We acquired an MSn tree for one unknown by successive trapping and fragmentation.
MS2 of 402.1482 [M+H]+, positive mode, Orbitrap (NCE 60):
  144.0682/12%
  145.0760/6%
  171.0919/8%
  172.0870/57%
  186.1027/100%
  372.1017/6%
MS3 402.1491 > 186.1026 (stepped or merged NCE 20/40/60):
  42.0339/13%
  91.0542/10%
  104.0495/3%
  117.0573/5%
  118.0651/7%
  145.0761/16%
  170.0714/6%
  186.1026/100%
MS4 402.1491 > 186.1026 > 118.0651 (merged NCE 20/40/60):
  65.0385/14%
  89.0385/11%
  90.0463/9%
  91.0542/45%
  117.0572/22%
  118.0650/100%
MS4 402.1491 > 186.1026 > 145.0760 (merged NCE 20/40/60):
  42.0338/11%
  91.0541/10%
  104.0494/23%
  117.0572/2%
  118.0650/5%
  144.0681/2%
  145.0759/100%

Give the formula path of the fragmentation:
C20H24N3O4S+ -(C9H12O4S)-> C11H12N3+ -(C3H4N2)-> C8H8N+
C20H24N3O4S+ -(C9H12O4S)-> C11H12N3+ -(C2H3N)-> C9H9N2+
Formula	C20H23N3O4S
Smiles	COc1cc(S(=O)(=O)NC(C)c2ccc(-n3ccnc3)cc2)c(OC)cc1C
